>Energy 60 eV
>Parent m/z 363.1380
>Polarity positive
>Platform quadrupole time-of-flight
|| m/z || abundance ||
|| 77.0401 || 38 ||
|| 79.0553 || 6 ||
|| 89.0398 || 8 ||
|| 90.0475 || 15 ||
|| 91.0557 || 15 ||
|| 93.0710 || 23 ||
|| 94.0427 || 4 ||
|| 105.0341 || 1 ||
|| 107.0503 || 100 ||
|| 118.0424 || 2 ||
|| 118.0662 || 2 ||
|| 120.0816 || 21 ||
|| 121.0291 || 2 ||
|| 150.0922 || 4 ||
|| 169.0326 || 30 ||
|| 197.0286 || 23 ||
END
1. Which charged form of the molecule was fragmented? [M+H]+
2. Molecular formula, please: C18H22N2O4S
3. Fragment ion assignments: 169.0326 C8H9O2S+; 107.0503 C7H7O+; 77.0401 C6H5+
4. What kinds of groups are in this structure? amide, sulfone, methoxy, benzene ring, pyridine
5. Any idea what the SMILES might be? COc1c(C)cnc(CNC(=O)c2cc(S(C)(=O)=O)ccc2C)c1C
